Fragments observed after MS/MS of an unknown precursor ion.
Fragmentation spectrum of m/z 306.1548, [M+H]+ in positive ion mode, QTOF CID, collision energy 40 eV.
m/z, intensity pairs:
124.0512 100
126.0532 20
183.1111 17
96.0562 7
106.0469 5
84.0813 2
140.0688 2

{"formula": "C12H18F3N5O", "smiles": "c1(NC(=O)N2CCN(CC(F)(F)F)C(C)C2)ccn(C)n1"}
